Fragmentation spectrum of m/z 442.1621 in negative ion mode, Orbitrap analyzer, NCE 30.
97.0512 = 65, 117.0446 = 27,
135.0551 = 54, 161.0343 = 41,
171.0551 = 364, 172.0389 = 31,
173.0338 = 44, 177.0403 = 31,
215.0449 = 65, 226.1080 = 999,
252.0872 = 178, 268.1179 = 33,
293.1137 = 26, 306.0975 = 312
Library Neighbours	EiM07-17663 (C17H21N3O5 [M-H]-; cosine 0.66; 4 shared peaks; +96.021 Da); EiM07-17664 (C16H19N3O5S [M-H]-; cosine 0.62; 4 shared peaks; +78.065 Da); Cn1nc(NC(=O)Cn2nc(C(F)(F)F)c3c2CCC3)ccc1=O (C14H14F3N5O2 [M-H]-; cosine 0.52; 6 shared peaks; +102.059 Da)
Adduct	[M-H]-
Neutral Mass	443.1706
Candidate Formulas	C16H26N7O6P (+2.6 ppm), C15H28ClF2N7O2S (+2.7 ppm), C23H21N7O3 (-2.7 ppm), C11H28ClF2N7O7 (-2.9 ppm), C14H30Cl2F3N5O3 (+3.6 ppm); 93 CHNOPSFCl formulas within 5 ppm
Formula	C23H21N7O3
Fragments	306.0975 C16H12N5O2-, 252.0872 C13H10N5O-, 226.1080 C12H12N5-, 215.0449 C11H7N2O3-, 173.0338 C7H3N5O-, 97.0512 C3H5N4-
Class	Organoheterocyclic compounds / Benzodiazepines
Smiles	O=C(CC1NC(=O)c2ccccc2NC1=O)Nc1n[nH]c(CCc2c[nH]c3ccccc23)n1
